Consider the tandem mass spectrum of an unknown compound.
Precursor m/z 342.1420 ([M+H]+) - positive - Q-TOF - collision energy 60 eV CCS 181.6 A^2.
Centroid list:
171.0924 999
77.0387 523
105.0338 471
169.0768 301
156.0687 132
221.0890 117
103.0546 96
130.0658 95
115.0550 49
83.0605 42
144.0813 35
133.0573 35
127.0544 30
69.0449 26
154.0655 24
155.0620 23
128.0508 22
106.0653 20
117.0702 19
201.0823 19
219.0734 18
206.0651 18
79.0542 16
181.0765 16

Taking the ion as [M+H]+, the neutral mass is 342.1420 - 1.0073 = 341.1347 Da.
Got 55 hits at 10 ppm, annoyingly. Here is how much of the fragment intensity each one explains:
C14H15N9O2 -0.4 ppm, 100%
C16H18F3N3O2 -1.1 ppm, 99%
C19H17F2N3O +2.2 ppm, 100%
C11H16FN9O3 -3.8 ppm, 100%
Coverage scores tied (C19H17F2N3O, C14H15N9O2); formula set to C19H17F2N3O (+2.2 ppm, RDBE 12).
Assigned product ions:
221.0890 C12H11F2N2+, loss of C7H7NO
133.0573 C5H7F2N2+, loss of C14H11NO
105.0338 C7H5O+, loss of C12H13F2N3; benzoyl
103.0546 C8H7+, loss of C11H11F2N3O
83.0605 C4H7N2+, loss of C15H11F2NO
77.0387 C6H5+, loss of C13H13F2N3O; phenyl
Fragment-to-structure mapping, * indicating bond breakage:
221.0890 *C(Cc1nccn1C(F)F)c1ccccc1
133.0573 *Cc1nccn1C(F)F
105.0338 *C(=O)c1ccccc1
103.0546 *CC(*)c1ccccc1
Our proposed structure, O=C(NC(Cc1nccn1C(F)F)c1ccccc1)c1ccccc1, matches the formula C19H17F2N3O.
